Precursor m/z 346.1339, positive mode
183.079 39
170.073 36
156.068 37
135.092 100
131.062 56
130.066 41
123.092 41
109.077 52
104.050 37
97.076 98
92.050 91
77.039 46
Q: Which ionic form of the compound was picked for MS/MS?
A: [M+H]+
Q: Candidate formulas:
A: C14H13F2N9 (+1.2 ppm), C16H19N5O2S (+2.0 ppm), C15H24ClN3O2S (-3.3 ppm), C9H19F3N7O2P (-6.9 ppm), C13H15N9O3 (-9.2 ppm); 67 CHNOPSFCl formulas within 10 ppm
Q: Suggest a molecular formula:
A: C16H19N5O2S
Q: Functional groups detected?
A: tertiary amine, sulfonamide, benzene ring, pyrazole
Q: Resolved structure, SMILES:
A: N1=C(CN2CC(n3nc(C)cc3C)C2)NS(=O)(=O)c2ccccc21
Q: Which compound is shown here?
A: 3-{[3-(3,5-dimethyl-1H-pyrazol-1-yl)azetidin-1-yl]methyl}-2H-1lambda6,2,4-benzothiadiazine-1,1-dione
Q: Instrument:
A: Bruker timsTOF Pro 2
Q: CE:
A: 60 eV
Q: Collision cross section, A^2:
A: 175.6
